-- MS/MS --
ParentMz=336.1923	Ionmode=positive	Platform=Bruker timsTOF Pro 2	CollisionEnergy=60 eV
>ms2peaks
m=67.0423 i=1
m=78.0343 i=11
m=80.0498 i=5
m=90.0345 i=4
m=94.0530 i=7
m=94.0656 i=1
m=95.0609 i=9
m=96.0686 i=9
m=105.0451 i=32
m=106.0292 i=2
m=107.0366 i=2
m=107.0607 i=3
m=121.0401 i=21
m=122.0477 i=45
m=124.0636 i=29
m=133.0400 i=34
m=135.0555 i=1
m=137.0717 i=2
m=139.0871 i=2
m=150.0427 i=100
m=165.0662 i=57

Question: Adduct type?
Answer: [M+H]+
Question: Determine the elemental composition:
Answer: C17H25N3O4
Question: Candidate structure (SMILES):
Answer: C1C(C(=O)O)C(C)(C)C1C(C)NC(=O)Nc1ccc(OC)nc1C
